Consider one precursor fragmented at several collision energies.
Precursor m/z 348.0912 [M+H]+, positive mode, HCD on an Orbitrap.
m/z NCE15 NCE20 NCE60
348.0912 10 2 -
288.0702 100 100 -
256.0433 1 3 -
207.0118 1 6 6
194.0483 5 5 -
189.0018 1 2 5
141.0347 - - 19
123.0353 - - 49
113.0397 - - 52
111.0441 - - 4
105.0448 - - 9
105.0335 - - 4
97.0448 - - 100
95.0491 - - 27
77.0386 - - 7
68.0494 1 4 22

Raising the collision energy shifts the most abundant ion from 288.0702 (C12H15FNO4S+) to 97.0448 (C6H6F+).
{"formula": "C14H18FNO6S", "smiles": "COC(=O)C1CC(OC)CN1S(=O)(=O)c1cc(F)ccc1OC"}
